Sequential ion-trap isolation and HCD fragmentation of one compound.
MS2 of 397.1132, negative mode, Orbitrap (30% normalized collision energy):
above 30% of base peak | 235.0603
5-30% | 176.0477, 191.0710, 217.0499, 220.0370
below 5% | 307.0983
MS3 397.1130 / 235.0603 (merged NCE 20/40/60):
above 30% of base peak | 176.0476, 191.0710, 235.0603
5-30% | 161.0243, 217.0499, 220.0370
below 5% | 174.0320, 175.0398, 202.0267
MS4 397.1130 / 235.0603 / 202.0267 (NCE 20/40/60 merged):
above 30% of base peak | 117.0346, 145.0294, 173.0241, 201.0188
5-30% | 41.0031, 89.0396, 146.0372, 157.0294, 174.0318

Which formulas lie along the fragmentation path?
C18H21O10-, minus C6H10O5 gives C12H11O5-, minus CH5O gives C11H6O4-
Give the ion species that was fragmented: [M-H]-
Which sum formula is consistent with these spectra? C18H22O10
Superclass/class: Organooxygen compounds / Carbohydrates and carbohydrate conjugates
Candidate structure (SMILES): COc1cc2occc2c(OC2OC(CO)C(O)C(O)C2O)c1CCC(=O)O
Known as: 5-Benzofuranpropanoic acid, 4-(beta-D-glucopyranosyloxy)-6-methoxy-
